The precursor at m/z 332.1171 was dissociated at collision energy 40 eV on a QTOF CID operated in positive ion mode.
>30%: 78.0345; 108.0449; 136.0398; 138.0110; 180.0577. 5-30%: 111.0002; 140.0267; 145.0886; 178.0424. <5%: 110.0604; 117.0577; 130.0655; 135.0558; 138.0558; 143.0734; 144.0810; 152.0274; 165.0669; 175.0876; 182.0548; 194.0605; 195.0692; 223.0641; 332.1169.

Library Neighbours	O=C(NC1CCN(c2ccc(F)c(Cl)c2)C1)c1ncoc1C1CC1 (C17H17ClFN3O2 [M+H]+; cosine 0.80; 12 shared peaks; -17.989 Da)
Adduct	[M+H]+
Formula	C17H18ClN3O2
Fragments	180.0577 C10H11ClN+, 178.0424 C10H9ClN+, 140.0267 C7H7ClN+, 138.0110 C7H5ClN+, 136.0398 C7H6NO2+, 111.0002 C6H4Cl+, 108.0449 C6H6NO+, 78.0345 C5H4N+
Groups	amide; methoxy; aniline nitrogen; benzene ring; pyridine; pyrrolidine; aryl chloride
Smiles	COc1cccnc1C(=O)NC1CCN(c2ccc(Cl)cc2)C1
